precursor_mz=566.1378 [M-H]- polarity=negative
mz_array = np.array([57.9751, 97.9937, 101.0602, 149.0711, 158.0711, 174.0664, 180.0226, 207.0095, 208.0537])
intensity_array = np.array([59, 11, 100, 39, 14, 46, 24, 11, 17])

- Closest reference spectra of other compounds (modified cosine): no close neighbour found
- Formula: C23H29N5O8S2
- Ontology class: Organoheterocyclic compounds > Lactams > Beta lactams
- Name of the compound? Cefcapene pivoxil
- Structure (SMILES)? CCC=C(C(=O)NC1C(=O)N2C(C(=O)OCOC(=O)C(C)(C)C)=C(COC(N)=O)CSC12)c1csc(N)n1
- Which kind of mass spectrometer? Orbitrap ID-X
- Which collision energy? NCE 60
